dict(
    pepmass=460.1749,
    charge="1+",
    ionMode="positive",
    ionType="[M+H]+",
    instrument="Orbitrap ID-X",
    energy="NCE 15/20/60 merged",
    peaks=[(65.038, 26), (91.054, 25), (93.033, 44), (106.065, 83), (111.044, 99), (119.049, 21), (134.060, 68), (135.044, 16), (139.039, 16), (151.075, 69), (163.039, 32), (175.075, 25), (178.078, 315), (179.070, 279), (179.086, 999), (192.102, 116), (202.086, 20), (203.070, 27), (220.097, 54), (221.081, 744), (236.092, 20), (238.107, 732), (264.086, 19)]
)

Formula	C27H25NO6
Name	Fmoc-DOPA(acetonide)-OH
Smiles	C(=O)(O)C(Cc1ccc2c(c1)OC(C)(C)O2)NC(=O)OCC1c2ccccc2-c2ccccc21
